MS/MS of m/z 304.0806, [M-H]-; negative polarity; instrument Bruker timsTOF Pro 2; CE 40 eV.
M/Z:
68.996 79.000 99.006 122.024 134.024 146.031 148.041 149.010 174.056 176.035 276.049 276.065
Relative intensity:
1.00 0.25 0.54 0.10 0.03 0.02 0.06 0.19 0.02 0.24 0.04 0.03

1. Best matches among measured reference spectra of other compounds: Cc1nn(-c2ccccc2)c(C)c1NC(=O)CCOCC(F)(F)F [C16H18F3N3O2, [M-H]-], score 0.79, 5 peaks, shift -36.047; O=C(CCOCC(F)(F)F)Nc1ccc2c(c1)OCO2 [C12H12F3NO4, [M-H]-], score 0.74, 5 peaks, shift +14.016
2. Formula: C13H14F3NO4
3. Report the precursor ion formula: C13H13F3NO4-
4. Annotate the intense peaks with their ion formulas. 99.006 C2H2F3O-, 79.000 C2HF2O-, 68.996 CF3-
5. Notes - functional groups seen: amide, benzene ring, trifluoromethyl
6. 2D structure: O=C(CCOCC(F)(F)F)Nc1ccc2c(c1)OCCO2
7. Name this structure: N-(2,3-dihydro-1,4-benzodioxin-6-yl)-3-(2,2,2-trifluoroethoxy)propanamide
